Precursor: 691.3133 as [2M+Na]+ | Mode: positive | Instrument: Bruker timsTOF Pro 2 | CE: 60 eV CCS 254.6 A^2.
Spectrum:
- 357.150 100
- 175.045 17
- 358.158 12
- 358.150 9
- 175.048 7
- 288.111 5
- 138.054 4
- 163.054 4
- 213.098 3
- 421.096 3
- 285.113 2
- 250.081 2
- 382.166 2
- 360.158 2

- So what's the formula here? C14H21F3N4O2
- Deduce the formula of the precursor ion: C28H42F6N8NaO4+
- Functional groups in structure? tertiary amine, urea, piperazine, trifluoromethyl
- Propose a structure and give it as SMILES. CCc1cc(CNC(=O)N2CCN(C(C)C(F)(F)F)CC2)on1
